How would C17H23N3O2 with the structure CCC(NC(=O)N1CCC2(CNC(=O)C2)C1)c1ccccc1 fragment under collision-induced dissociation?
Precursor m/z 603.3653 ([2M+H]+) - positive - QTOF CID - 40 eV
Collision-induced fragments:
119.0857:8 C9H11+,167.0811:24 C8H11N2O2+,184.1082:24 C8H14N3O2+,224.1387:3 C11H18N3O2+,302.1872:100 C17H24N3O2+
